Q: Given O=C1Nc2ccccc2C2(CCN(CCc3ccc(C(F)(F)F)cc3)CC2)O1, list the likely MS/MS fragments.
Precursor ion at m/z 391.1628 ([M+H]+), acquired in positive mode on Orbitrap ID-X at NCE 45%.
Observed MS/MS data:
<pre>
x=131.073 y=3 [C9H9N+]
x=132.081 y=6 [C9H10N+]
x=133.045 y=3 [C9H6F+]
x=146.096 y=32 [C10H12N+]
x=153.051 y=9 [C9H7F2+]
x=158.096 y=4 [C11H12N+]
x=173.057 y=58 [C9H8F3+]
x=202.084 y=100 [C10H11F3N+]
x=263.063 y=23 [C13H9F2N2O2+]
x=305.110 y=4
x=347.174 y=2 [C20H22F3N2+]
</pre>
